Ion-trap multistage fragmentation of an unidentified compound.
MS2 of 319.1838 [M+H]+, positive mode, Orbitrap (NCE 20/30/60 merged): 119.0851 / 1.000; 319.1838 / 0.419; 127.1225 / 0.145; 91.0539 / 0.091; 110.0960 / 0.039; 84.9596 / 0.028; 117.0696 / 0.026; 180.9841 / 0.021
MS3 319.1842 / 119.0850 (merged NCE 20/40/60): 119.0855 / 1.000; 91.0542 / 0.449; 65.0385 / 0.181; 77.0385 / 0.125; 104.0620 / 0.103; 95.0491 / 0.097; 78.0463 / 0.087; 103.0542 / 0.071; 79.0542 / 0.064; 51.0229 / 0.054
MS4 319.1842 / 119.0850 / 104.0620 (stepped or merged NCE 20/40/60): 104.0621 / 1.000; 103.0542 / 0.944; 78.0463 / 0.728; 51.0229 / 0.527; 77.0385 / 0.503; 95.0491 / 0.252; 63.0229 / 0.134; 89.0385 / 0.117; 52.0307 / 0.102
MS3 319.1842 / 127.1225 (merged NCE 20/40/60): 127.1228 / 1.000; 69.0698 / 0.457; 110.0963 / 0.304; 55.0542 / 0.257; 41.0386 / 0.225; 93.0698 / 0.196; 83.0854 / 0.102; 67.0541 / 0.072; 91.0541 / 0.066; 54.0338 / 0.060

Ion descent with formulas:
C18H27N2OS+, minus C9H16N2OS gives C9H11+, minus CH3 gives C8H8+
C18H27N2OS+, minus C11H12OS gives C7H15N2+
- What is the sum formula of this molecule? C18H26N2OS
- Suggested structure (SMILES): Cc1cc(C)cc(CSCC(=O)NN=C2CCCCCC2)c1
